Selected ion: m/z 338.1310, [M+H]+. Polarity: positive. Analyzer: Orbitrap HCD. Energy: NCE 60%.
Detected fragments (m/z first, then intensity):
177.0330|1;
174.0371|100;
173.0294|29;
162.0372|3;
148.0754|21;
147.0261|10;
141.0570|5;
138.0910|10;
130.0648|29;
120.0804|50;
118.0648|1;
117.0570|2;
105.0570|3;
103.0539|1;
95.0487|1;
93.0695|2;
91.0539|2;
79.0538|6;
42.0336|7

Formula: C19H19N3OS
Smiles: CN(C)c1cccc(C(=O)NCc2cccnc2-c2cccs2)c1
